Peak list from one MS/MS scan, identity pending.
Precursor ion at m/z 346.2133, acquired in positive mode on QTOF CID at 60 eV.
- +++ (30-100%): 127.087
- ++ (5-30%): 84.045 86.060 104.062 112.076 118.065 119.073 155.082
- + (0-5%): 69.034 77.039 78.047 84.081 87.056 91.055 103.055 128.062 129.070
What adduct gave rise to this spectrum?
[M+H]+
Anyone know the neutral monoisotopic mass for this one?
345.2052
Which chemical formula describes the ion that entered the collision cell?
C19H28N3O3+
Assigned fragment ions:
155.082 C7H11N2O2+; 127.087 C6H11N2O+; 119.073 C8H9N+; 118.065 C8H8N+; 112.076 C6H10NO+; 104.062 C8H8+; 86.060 C4H8NO+; 84.045 C4H6NO+
Peak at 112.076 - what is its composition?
C6H10NO+
What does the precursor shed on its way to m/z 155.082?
C12H17NO
State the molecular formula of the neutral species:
C19H27N3O3
Note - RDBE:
8
Annotated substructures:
imide, tertiary amine, urea, benzene ring, morpholine
Write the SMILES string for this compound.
CC1(C)NC(=O)N(CCN2CC(c3ccccc3)OCC2(C)C)C1=O
Identify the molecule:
3-[2-(5,5-dimethyl-2-phenylmorpholin-4-yl)ethyl]-5,5-dimethylimidazolidine-2,4-dione
